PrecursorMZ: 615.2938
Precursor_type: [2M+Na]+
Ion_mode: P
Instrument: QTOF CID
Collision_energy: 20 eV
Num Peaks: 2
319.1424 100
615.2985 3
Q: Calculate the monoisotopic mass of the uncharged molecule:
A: 296.1525
Q: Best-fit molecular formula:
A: C18H20N2O2
